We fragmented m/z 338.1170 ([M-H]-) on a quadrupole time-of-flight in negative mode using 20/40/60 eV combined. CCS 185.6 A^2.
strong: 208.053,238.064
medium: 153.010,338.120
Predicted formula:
C17H22ClNO4
Canonical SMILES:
CC(NC(=O)CC1(O)CCOCC1)c1cc(Cl)cc2c1OCC2
Name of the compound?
N-[1-(5-chloro-2,3-dihydro-1-benzofuran-7-yl)ethyl]-2-(4-hydroxyoxan-4-yl)acetamide
